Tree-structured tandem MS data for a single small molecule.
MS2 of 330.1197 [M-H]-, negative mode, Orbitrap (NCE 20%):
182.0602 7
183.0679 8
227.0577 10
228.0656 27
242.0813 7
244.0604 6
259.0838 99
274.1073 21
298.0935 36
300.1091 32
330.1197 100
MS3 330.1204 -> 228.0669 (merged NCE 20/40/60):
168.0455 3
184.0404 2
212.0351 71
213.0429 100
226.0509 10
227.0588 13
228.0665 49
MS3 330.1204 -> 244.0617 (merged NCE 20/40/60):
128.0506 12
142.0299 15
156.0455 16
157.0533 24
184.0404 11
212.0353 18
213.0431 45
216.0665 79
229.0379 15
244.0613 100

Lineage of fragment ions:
C15H16N5O4- -(C2H6N4O)-> C13H10NO3-
FORMULA	C15H17N5O4
SMILES	COC(=O)C1=C(C)Nc2nnnn2C1c1ccc(OC)cc1OC
